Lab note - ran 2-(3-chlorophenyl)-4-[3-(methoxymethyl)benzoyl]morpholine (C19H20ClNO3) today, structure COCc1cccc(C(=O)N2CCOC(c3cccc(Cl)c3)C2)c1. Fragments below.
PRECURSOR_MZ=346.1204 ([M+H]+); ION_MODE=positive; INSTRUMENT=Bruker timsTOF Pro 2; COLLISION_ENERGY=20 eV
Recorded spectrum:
mz_array: [149.0606,346.1211,227.0634,314.0952,193.0882,284.0848,229.0791,180.0586,192.0954]
intensity_array: [100,72,10,9,8,5,3,2,2]
assignment: ["C9H9O2+","C19H21ClNO3+",null,"C18H17ClNO2+","C11H13O3+","C17H15ClNO+",null,"C10H11ClN+",null]
